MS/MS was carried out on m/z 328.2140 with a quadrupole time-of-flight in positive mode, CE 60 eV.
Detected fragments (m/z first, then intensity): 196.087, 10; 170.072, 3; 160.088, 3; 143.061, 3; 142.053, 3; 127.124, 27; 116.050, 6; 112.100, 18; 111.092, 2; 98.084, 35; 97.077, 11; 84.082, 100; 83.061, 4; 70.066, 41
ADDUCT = [M+H]+
NEUTRAL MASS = 327.2059
PRECURSOR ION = C18H26N5O+
FRAGMENTS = 196.087 C12H10N3+, 127.124 C7H15N2+, 112.100 C6H12N2+, 98.084 C5H10N2+, 97.077 C5H9N2+, 84.082 C5H10N+, 83.061 C4H7N2+, 70.066 C4H8N+
FORMULA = C18H25N5O
RDBE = 9
GROUPS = amide; tertiary amine; benzene ring; piperazine; pyrazole
SMILES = CCN1CCN(CCC(=O)Nc2ccn(-c3ccccc3)n2)CC1
